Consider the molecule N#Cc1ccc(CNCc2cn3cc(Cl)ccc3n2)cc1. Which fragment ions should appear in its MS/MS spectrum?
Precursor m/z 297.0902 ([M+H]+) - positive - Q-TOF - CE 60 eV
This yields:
> 139.006 100
> 111.995 57
> 165.022 23 = C8H6ClN2+
> 103.030 8
> 76.018 6
Collision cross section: 162.9
